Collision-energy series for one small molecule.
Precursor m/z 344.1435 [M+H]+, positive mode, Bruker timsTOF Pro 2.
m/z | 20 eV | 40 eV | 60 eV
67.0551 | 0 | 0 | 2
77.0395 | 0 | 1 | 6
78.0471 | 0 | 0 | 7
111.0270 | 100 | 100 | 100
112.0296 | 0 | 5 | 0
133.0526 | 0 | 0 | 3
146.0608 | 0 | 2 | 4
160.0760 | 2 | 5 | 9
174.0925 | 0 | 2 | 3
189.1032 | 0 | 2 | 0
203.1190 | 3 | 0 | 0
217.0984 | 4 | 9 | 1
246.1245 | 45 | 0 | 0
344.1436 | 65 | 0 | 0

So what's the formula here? C18H21N3O2S
Which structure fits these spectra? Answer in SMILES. Cc1csc(CNC(=O)N2CC3CC(C2)c2cccc(=O)n2C3)c1
